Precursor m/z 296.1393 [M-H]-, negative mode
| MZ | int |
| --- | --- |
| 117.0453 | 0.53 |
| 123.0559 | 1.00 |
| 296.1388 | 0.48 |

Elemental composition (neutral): C17H19N3O2. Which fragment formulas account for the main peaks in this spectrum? 123.0559 C6H7N2O-, 117.0453 C7H5N2-. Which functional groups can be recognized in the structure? amide, benzene ring. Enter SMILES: c1(C(N)=O)cc(C(=O)NCC2CC2c2ccccc2)n(C)c1. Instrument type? Orbitrap ID-X. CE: NCE 20.
